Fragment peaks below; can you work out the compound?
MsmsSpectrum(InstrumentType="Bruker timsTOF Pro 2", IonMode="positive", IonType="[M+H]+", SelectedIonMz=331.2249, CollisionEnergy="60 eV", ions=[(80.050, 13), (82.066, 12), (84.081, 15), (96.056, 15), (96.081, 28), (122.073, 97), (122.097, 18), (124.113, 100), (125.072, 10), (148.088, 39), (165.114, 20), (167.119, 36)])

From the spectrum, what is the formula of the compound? C17H26N6O. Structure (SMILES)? O=C(NC1CCN(C2CC2)CC1)N1CCN(c2cccnn2)CC1.
